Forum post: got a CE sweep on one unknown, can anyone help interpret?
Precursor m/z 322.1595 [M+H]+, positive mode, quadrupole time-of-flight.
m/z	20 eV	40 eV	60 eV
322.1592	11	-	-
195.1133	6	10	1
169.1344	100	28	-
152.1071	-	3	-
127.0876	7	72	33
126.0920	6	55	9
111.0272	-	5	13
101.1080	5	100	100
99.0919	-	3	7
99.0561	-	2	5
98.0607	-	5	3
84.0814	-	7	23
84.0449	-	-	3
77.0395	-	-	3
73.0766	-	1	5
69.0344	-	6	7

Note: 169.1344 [C9H17N2O+] is the top peak at low CE, replaced by 101.1080 [C5H13N2+] once the energy is high.
What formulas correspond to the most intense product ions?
195.1133 C10H15N2O2+, 169.1344 C9H17N2O+, 127.0876 C6H11N2O+, 126.0920 C7H12NO+, 111.0272 C6H7S+, 101.1080 C5H13N2+, 84.0814 C5H10N+
Elemental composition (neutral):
C16H23N3O2S
So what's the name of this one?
4-cyclopropanecarbonyl-N-[2-(thiophen-3-yl)ethyl]-1,4-diazepane-1-carboxamide
Suggested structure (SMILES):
O=C(NCCc1ccsc1)N1CCCN(C(=O)C2CC2)CC1
